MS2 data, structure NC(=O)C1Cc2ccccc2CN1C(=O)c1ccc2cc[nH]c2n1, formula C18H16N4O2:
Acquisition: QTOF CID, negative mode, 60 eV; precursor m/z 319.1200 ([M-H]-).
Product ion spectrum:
TALL: 142.0412 [C8H4N3-], 117.0455 [C7H5N2-]
MEDIUM: 116.0373 [C7H4N2-], 115.0297 [C7H3N2-]
SHORT: 244.0873 [C16H10N3-], 231.0925, 230.0842, 131.0504 [C9H7O-]
